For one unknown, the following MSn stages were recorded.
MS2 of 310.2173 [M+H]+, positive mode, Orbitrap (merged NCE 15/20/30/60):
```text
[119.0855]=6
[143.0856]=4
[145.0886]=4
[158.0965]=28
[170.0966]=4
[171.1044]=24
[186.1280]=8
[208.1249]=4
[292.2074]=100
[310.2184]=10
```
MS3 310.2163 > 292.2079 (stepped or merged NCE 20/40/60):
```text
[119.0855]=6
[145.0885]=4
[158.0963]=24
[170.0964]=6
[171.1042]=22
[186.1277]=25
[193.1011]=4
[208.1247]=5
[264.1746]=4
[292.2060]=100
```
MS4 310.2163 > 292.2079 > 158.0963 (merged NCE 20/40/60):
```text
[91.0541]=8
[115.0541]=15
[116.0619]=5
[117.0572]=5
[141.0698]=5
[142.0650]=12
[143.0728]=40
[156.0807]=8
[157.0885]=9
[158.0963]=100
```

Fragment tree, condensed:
C21H28NO+ -(H2O)-> C21H26N+ -(C10H14)-> C11H12N+
Q: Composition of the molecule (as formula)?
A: C21H27NO
Q: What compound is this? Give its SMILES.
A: Cc1cc(C)cc(C(O)(c2cc(C)cc(C)c2)C2CCCN2)c1
